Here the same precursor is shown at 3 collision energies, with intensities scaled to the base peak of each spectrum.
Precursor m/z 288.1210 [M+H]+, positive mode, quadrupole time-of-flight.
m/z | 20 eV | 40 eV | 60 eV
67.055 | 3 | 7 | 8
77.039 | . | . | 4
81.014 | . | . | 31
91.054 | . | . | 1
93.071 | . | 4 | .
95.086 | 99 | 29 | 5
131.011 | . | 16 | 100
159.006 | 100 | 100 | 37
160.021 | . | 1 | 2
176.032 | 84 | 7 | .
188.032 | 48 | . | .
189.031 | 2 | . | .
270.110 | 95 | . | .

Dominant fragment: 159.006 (C7H2F3O+) at low energy, 131.011 (C6H2F3+) at high energy.
Fragment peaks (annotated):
270.110 C14H15F3NO+; 188.032 C8H5F3NO+; 176.032 C7H5F3NO+; 159.006 C7H2F3O+; 131.011 C6H2F3+; 95.086 C7H11+
What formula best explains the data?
C14H16F3NO2
Identify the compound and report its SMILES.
C(=O)(NCC(O)C1CCCC1)c1cc(F)c(F)c(F)c1
Annotated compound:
N-(2-cyclopentyl-2-hydroxyethyl)-3,4,5-trifluorobenzamide
